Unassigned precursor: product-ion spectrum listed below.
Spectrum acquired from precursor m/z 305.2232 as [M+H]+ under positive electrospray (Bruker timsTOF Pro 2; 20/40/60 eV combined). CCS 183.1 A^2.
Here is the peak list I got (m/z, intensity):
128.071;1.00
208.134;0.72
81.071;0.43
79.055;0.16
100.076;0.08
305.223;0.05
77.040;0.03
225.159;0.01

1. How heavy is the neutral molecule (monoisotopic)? 304.2151
2. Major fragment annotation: 208.134 C12H18NO2+, 128.071 C6H10NO2+, 100.076 C5H10NO+, 81.071 C6H9+, 79.055 C6H7+, 77.040 C6H5+
3. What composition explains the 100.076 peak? C5H10NO+
4. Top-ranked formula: C18H28N2O2
5. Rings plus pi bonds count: 6
6. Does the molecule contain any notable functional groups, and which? amide
7. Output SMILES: C1(NC(=O)C(C)C(C)C(=O)NC2C=CCCC2)C=CCCC1
8. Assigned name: N,N'-bis(cyclohex-2-en-1-yl)-2,3-dimethylbutanediamide
